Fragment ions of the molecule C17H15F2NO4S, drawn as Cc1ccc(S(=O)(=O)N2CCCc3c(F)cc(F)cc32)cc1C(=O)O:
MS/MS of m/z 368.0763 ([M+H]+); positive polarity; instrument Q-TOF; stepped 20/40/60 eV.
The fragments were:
(169.0704 100%) / (168.0629 53%) / (154.0468 6%) / (153.0388 3%)
